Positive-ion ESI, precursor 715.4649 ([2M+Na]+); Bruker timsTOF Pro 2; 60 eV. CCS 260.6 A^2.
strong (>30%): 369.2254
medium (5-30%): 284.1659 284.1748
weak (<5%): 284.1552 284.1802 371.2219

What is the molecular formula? C19H30N4O2
From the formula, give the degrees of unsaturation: 7
What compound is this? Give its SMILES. CC(C)NC(=O)N1CCCC1C(=O)N(C)Cc1cccc(N(C)C)c1
Proposed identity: (2S)-N2-{[3-(dimethylamino)phenyl]methyl}-N2-methyl-N1-(propan-2-yl)pyrrolidine-1,2-dicarboxamide
